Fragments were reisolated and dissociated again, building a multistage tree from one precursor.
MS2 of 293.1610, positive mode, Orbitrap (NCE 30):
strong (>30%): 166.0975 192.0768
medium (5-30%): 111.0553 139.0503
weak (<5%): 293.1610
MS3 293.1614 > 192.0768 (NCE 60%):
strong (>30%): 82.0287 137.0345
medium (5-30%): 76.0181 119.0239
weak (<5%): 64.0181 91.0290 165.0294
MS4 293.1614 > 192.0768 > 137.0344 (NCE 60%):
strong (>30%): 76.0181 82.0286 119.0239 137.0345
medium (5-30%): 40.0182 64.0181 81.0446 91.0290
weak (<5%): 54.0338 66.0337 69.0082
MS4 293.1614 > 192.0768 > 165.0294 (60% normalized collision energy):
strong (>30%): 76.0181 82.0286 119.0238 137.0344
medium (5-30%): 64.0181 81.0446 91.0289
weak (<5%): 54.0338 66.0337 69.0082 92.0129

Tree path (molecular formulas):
C14H21N4O3+ -(C5H11NO)-> C9H10N3O2+ -(C3H5N)-> C6H5N2O2+
adduct	[M+H]+
formula	C14H20N4O3
smiles	CN(C)C(=O)c1cc(NC(=O)NC2(C)CCOC2)ccn1
name	N,N-dimethyl-4-{[(3-methyloxolan-3-yl)carbamoyl]amino}pyridine-2-carboxamide
